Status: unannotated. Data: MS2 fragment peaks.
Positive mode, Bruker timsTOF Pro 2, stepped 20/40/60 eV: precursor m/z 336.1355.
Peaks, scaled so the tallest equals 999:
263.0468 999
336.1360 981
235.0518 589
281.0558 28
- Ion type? [M+Na]+
- Which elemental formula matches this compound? C14H23N3O3S
- Molecular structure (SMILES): CCc1cccc(NC(=O)CNS(=O)(=O)N(C)C(C)C)c1
